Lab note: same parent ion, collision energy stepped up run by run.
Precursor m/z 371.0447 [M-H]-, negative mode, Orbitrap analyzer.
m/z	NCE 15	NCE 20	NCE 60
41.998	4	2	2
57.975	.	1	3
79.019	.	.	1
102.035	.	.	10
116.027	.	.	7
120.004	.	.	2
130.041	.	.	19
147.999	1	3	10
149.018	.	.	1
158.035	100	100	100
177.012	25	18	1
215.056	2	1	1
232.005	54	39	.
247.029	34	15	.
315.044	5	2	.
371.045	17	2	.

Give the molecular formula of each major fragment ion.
247.029 C10H7N4O2S-
MolecularFormula:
C16H12N4O5S
Can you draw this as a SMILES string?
COC(=O)c1ccc(CSc2n[nH]c(=O)c3cc(-c4ccco4)nn23)o1
Name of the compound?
METHYL 5-({[2-(FURAN-2-YL)-4-OXO-4H,5H-PYRAZOLO[1,5-D][1,2,4]TRIAZIN-7-YL]SULFANYL}METHYL)FURAN-2-CARBOXYLATE
